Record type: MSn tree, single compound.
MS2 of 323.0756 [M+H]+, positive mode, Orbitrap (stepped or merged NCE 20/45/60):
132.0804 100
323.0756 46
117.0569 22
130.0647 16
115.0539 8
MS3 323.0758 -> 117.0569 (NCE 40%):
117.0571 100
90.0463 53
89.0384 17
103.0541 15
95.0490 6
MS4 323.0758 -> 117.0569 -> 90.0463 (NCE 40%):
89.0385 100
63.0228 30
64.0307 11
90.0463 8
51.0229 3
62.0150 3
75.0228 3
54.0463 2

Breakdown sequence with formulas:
C16H14ClF2N2O+ -(C8H7ClF2NO)-> C8H7N+ -(CHN)-> C7H6+
1. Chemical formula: C16H13ClF2N2O
2. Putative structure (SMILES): Clc1cc(F)c(C(=O)NC2CCc3ncccc3C2)cc1F
